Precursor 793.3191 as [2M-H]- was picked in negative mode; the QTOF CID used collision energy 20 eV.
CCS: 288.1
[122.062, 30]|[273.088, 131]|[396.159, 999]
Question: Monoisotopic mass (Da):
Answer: 397.1638
Question: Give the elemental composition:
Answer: C21H23N3O5
Question: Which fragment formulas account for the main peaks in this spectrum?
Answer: 273.088 C14H13N2O4-
Question: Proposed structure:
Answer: C1CCc2c(C(=O)Nc3ccc(C(=O)N4CCC(C(=O)O)CC4)cc3)noc2C1
